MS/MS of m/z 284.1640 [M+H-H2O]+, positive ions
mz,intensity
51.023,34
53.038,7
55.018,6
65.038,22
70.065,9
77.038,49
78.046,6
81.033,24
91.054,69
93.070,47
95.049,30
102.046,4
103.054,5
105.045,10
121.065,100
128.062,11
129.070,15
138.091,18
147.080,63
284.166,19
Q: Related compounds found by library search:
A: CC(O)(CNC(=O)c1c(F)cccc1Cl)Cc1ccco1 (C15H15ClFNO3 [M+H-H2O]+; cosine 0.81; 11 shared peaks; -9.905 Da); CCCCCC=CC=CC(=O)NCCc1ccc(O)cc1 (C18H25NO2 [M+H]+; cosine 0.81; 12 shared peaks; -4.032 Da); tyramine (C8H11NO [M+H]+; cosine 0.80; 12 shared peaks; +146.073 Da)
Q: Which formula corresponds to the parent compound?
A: C18H23NO3
Q: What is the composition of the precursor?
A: C18H22NO2+
Q: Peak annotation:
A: 147.080 C10H11O+, 121.065 C8H9O+, 95.049 C6H7O+, 93.070 C7H9+, 91.054 C7H7+, 81.033 C5H5O+, 77.038 C6H5+, 51.023 C4H3+
Q: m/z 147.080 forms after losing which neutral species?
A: C8H11NO
Q: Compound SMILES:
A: CC(O)(CNC(=O)CCCc1ccccc1)Cc1ccco1
Q: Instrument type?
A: Orbitrap ID-X, MSn scans merged into one pseudo-MS2
Q: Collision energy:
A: stepped or merged NCE 20/30/40/60
